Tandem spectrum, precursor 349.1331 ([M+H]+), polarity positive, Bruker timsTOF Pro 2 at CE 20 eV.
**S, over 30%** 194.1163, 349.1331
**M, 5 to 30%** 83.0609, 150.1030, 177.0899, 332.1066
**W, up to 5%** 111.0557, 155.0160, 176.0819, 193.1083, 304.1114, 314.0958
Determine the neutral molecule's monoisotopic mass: 348.1256
Determine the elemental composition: C16H20N4O3S
Any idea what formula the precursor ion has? C16H21N4O3S+
Groups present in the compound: lactam; sulfonamide; benzene ring; pyrazole
Proposed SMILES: Cc1cccc(S(=O)(=O)NC2CCC(=O)NC2c2ccnn2C)c1
